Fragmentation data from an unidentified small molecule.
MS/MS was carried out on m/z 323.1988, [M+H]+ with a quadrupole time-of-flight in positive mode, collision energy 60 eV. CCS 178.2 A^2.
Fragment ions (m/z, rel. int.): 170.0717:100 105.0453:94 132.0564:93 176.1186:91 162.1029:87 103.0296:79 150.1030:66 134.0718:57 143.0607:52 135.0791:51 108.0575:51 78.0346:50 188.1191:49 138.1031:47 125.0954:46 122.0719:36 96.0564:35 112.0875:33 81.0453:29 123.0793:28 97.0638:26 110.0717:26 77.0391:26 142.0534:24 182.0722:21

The [M+H]+ assignment implies a neutral mass of 323.1988 - 1.0073 = 322.1915 Da.
Against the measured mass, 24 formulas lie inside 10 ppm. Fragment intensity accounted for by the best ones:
C15H23FN6O -0.7 ppm, 91%
C18H22N6 +2.9 ppm, 96%
C15H26N6S -7.6 ppm, 87%
Best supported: C18H22N6, mass error +2.9 ppm, RDBE 11.
The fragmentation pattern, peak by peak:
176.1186 C10H14N3+, loss of C8H9N3
170.0717 C10H8N3+, loss of C8H15N3
162.1029 C9H12N3+, loss of C9H11N3
132.0564 C7H6N3+, loss of C11H17N3
105.0453 C6H5N2+, loss of C12H18N4
Proposed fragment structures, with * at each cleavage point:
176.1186 *C(c1nc(C(C)C)n[nH]1)C(*)C1CC1
170.0717 *C1CN(c2ncccc2C#N)CC1*
105.0453 *c1ncccc1C#N
Pretty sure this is rac-2-[(3R,4R)-3-cyclopropyl-4-[3-(propan-2-yl)-1H-1,2,4-triazol-5-yl]pyrrolidin-1-yl]pyridine-3-carbonitrile, C18H22N6, SMILES CC(C)c1n[nH]c(C2CN(c3ncccc3C#N)CC2C2CC2)n1.
